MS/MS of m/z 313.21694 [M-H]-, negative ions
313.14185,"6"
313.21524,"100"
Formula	C21H30O2
Instrument	Orbitrap ID-X
Collision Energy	NCE 20%
